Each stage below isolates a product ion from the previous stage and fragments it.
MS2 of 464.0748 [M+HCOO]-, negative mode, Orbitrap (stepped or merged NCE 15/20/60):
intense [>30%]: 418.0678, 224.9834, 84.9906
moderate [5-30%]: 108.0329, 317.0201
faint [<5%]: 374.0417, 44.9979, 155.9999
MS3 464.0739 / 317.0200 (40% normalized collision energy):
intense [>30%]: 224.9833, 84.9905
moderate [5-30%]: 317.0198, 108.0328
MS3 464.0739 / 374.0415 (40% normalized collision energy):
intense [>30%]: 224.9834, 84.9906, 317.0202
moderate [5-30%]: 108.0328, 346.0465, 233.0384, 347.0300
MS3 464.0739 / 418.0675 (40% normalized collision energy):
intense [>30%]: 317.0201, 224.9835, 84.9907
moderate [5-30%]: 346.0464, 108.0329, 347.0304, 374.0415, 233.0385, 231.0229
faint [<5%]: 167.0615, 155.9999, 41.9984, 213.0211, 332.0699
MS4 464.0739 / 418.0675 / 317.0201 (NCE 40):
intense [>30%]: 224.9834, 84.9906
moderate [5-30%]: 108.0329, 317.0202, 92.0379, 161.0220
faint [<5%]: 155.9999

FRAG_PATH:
C17H17F3N3O7S-, minus CH2O2 gives C16H15F3N3O5S-
FORMULA	C16H16F3N3O5S
SMILES	CC(O)CNC(=O)c1ncc(S(=O)(=O)c2ccc(OC(F)(F)F)cc2)cc1N
